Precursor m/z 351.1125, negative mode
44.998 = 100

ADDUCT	[M+HCOO]-
NEUTRAL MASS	306.1150
FORMULA	C14H18N4O2S
SMILES	C1(S(=O)(=O)N(C)C2CCN(c3ccc(C#N)cn3)C2)CC1
INSTRUMENT	Orbitrap ID-X
COLLISION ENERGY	20% (normalized)
